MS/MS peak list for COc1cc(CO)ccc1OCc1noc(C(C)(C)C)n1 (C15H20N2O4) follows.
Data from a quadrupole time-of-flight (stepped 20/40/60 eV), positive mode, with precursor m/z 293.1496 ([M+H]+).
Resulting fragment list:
{"peaks": [[191.082, 100], [293.150, 61], [263.139, 36], [164.071, 31], [160.063, 27], [136.076, 27], [275.139, 26], [209.092, 25], [102.091, 13], [89.039, 10], [162.056, 9], [192.066, 8], [121.052, 8]]}
Ion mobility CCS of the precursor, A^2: 172.7
